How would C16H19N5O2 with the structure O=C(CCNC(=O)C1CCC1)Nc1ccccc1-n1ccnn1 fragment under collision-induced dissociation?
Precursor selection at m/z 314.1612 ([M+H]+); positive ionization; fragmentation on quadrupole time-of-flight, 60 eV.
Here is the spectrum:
[83.0492,30]  [89.0388,55]  [92.0495,42]  [104.0496,13]  [106.0668,21]  [116.0496,98]  [132.0661,26]  [133.0763,100].
CCS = 170.8
